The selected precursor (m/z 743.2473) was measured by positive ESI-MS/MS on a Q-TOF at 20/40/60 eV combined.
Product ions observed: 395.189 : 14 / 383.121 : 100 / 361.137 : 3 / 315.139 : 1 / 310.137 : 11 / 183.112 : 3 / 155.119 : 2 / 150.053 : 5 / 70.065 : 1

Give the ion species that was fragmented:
[2M+Na]+
Best-fit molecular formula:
C16H19F3N2O4
Fragment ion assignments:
150.053 C6H9NNaO2+
Groups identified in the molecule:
carboxylic acid; amide; tertiary amine; benzene ring; pyrrolidine; trifluoromethyl
Structure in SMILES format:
O=C(CN1CCCC1C(=O)O)NCc1cccc(OCC(F)(F)F)c1
Common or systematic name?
1-[({[3-(2,2,2-trifluoroethoxy)phenyl]methyl}carbamoyl)methyl]pyrrolidine-2-carboxylic acid
